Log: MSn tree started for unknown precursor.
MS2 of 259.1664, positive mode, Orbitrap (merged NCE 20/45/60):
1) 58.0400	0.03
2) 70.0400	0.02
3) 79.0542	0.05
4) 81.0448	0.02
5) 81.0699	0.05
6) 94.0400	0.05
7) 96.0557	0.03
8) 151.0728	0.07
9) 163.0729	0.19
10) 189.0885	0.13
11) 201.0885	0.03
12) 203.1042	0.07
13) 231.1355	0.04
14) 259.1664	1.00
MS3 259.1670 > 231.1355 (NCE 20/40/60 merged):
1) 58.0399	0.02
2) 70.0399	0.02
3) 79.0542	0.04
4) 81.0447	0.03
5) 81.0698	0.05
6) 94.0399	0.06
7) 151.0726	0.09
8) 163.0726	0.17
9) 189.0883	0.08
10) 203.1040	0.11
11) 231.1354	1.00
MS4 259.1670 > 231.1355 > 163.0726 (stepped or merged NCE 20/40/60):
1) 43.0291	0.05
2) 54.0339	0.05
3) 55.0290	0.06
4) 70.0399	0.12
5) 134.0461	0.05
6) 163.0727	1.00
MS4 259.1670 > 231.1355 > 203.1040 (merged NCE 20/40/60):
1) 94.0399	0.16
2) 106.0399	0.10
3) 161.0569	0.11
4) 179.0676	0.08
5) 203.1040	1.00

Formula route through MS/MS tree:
C13H19N6+ -(C2H4)-> C11H15N6+ -(C5H8)-> C6H7N6+
C13H19N6+ -(C2H4)-> C11H15N6+ -(C2H4)-> C9H11N6+
adduct	[M+H]+
formula	C13H18N6
smiles	CCn1c(-c2ccn[nH]2)nnc1N1CC2CCC2C1
